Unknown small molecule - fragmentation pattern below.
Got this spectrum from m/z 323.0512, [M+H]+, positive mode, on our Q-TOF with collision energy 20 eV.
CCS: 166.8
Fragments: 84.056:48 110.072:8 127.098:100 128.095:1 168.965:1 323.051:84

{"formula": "C13H15BrN4O", "smiles": "CC(NC(=O)Cc1cccc(Br)c1)c1nncn1C"}
